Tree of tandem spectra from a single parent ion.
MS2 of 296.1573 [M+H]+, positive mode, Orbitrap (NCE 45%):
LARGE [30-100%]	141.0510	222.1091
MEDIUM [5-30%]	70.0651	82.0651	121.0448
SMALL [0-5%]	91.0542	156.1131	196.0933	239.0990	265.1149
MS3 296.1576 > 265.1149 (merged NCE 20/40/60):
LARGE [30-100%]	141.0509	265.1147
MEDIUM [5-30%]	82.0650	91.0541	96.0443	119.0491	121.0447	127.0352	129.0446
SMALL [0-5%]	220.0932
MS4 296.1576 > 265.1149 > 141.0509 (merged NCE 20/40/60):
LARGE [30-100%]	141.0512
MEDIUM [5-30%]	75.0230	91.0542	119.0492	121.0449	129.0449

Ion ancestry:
C15H20F2N3O+ -(CH5N)-> C14H15F2N2O+ -(C6H8N2O)-> C8H7F2+
formula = C15H19F2N3O
smiles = CN1C(=O)NC2CN(CCc3ccc(F)c(F)c3)CCC21
